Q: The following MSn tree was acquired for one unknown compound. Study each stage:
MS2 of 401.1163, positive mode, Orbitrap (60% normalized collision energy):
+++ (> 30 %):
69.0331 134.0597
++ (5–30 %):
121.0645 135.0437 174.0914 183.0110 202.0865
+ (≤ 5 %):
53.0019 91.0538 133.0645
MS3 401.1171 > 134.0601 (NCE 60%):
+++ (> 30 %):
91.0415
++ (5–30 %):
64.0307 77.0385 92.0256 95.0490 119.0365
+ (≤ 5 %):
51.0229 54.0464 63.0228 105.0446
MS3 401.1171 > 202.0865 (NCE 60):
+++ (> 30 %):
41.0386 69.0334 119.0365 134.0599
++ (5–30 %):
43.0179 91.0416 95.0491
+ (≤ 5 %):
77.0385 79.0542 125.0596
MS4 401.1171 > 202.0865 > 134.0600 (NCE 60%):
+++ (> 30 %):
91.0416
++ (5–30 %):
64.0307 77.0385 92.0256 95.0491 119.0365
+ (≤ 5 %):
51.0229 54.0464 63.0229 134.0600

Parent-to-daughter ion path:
C20H21N2O5S+ -(C12H13NO4S)-> C8H8NO+
C20H21N2O5S+ -(C8H9NO3S)-> C12H12NO2+ -(C4H4O)-> C8H8NO+
Q: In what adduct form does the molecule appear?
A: [M+H]+
Q: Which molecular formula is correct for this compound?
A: C20H20N2O5S
Q: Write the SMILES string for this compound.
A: COc1ccc(-c2nc(CCNC(=O)c3cccc(S(C)(=O)=O)c3)co2)cc1
